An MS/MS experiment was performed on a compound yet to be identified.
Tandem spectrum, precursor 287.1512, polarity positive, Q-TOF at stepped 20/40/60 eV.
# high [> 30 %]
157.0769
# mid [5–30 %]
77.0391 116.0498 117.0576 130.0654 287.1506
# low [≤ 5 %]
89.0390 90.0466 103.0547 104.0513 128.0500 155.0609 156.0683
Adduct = [M+H]+
Formula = C15H18N4O2
Groups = amide; tertiary amine; benzene ring; morpholine; pyrazole
Smiles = NC(=O)C1CN(Cc2ccn(-c3ccccc3)n2)CCO1
